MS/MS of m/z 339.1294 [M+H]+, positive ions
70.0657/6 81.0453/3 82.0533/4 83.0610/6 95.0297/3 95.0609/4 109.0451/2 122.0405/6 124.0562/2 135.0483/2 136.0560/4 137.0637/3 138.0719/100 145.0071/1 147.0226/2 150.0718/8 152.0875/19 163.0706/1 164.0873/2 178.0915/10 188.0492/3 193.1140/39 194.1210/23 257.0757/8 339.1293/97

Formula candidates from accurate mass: C10H14F4N8O (-1.6 ppm), C15H19FN4O2S (+2.5 ppm), C19H24Cl2O (+5.0 ppm), C12H20F6N2S (-8.9 ppm), C20H19FN2S (-9.4 ppm); 72 CHNOPSFCl formulas within 10 ppm
Formula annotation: C15H19FN4O2S
Structure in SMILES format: CC1CN(c2cccc(F)c2)CCN1S(=O)(=O)c1cn(C)cn1
MS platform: Bruker timsTOF Pro 2
Which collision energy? stepped 20/40/60 eV
Collision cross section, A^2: 170.8
